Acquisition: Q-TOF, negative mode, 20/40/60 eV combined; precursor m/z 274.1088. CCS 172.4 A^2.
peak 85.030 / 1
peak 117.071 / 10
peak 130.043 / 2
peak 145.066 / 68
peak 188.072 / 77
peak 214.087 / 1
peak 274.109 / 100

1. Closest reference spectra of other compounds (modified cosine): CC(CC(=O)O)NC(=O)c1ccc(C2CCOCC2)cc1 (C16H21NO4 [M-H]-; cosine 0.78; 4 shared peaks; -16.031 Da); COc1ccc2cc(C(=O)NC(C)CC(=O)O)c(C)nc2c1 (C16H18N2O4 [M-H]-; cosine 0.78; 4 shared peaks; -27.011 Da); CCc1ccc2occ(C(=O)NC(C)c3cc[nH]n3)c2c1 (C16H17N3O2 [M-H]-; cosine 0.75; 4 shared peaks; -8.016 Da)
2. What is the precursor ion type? [M-H]-
3. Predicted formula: C15H17NO4
4. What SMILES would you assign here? Cc1ccc2c(c1)C=C(C(=O)NC(C)CC(=O)O)CO2
